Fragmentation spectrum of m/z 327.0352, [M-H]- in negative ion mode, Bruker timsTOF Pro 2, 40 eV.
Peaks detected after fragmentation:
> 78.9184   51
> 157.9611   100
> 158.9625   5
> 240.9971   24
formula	C13H17BrN2O3
smiles	CC(CN(C(=O)c1cc(Br)cn1C)C1CC1)C(=O)O
name	3-[1-(4-bromo-1-methyl-1H-pyrrol-2-yl)-N-cyclopropylformamido]-2-methylpropanoic acid
